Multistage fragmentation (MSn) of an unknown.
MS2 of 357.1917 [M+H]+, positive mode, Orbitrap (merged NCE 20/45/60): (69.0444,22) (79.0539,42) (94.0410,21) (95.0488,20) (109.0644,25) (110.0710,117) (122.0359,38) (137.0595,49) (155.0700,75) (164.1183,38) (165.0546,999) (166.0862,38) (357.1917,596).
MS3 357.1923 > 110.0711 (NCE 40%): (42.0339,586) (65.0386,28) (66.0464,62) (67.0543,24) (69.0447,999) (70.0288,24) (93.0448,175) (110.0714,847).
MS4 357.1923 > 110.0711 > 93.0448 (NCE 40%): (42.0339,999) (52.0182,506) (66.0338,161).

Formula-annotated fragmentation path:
C19H25N4O3+ -(C14H17NO3)-> C5H8N3+ -(H3N)-> C5H5N2+
Formula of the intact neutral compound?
C19H24N4O3
Elucidated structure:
Cc1nccc(NC2CCN(C(=O)c3ccc(OC)c(OC)c3)CC2)n1
